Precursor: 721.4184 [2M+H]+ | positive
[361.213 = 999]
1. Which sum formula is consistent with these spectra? C20H28N2O4
2. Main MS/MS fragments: 361.213 C20H29N2O4+
3. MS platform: Bruker timsTOF Pro 2
4. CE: 20 eV
5. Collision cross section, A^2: 269.2
